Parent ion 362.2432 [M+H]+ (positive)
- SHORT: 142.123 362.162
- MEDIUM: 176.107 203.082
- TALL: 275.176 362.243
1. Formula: C20H31N3O3
2. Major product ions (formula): 275.176 C16H23N2O2+, 203.082 C11H11N2O2+, 176.107 C11H14NO+
3. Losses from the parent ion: C4H9NO (morpholine) to 275.176
4. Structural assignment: COc1cccc2c1CCN(CC(=O)NCC(C)(C)N1CCOCC1)C2
5. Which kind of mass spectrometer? Orbitrap ID-X
6. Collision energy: NCE 20%
